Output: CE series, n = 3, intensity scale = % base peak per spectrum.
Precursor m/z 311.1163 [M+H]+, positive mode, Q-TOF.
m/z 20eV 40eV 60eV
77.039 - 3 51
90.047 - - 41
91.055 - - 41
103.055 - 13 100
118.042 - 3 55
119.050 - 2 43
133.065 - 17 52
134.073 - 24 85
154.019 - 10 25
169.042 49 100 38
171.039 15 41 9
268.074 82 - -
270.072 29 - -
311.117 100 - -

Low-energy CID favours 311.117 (C15H20ClN2O3+), whereas high-energy CID favours 103.055 (C8H7+).
- Write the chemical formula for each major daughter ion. 268.074 C13H15ClNO3+, 169.042 C9H10ClO+, 154.019 C8H7ClO+, 133.065 C9H9O+, 119.050 C8H7O+, 103.055 C8H7+, 91.055 C7H7+, 90.047 C7H6+
- What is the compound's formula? C15H19ClN2O3
- Suggested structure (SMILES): COc1ccc(CCNC(=O)C2CC(=O)N(C)C2)c(Cl)c1
